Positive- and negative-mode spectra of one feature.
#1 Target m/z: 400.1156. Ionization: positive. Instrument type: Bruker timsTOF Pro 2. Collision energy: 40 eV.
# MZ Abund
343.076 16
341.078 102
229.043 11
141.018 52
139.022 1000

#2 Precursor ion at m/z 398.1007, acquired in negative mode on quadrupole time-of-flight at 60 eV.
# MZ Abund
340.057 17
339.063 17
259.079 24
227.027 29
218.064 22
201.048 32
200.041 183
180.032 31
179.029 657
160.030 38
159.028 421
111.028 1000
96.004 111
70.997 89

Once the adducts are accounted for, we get 399.1083 from 400.1156 as [M+H]+; 399.1080 from 398.1007 as [M-H]-.
{"formula": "C20H21N3O2S2", "fragments": "from the [M-H]- precursor, 200.041 C11H8N2S-; 111.028 C6H7S-; 96.004 C5H4S-", "smiles": "CC(=O)NC(C)c1ccc(-c2csc(NC(=O)c3cc(C)c(C)s3)n2)cc1", "name": "N-{4-[4-(1-acetamidoethyl)phenyl]-1,3-thiazol-2-yl}-4,5-dimethylthiophene-2-carboxamide"}
